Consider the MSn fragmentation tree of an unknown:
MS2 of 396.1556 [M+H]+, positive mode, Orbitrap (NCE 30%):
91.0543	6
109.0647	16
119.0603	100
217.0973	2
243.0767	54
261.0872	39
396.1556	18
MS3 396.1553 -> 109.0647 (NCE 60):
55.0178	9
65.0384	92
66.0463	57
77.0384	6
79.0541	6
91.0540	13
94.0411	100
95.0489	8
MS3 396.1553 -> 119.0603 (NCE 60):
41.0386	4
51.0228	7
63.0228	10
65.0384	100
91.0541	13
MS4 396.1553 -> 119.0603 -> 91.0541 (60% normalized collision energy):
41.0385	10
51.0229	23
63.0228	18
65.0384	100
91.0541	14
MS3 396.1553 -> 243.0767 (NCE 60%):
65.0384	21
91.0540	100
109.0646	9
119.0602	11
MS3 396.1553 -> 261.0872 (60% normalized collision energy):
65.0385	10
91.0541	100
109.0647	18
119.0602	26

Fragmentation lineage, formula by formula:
C21H22N3O5+ -(C14H13N3O4)-> C7H9O+
C21H22N3O5+ -(C8H11NO2)-> C13H11N2O3+
Composition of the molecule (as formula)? C21H21N3O5
What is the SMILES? COc1cc(NC(=O)c2nn(-c3ccc(C)cc3)c(=O)cc2OC)cc(OC)c1
